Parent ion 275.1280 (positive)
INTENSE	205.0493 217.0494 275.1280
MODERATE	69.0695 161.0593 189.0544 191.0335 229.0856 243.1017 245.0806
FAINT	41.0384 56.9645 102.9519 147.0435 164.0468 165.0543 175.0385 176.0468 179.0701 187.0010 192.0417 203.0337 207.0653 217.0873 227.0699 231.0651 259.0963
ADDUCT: [M+H]+
NEUTRAL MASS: 274.1205
CANDIDATE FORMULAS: C8H20ClFN4O3 (-0.3 ppm), C16H18O4 (+0.8 ppm), C14H20F2OS (+1.6 ppm), C9H18N6O2S (-1.7 ppm), C17H14N4 (-4.1 ppm); 12 CHNOPSFCl formulas within 5 ppm
FORMULA: C16H18O4
PRECURSOR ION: C16H19O4+
CLASS: Phenylpropanoids and polyketides > Coumarins and derivatives
NP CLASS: Shikimates and Phenylpropanoids > Coumarins > Simple coumarins
SMILES: COc1cc2oc(=O)ccc2c(OC)c1CC=C(C)C
NAME: Toddaculin
MAIN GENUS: Toddalia
INSTRUMENT: Orbitrap ID-X
COLLISION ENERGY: NCE 45%
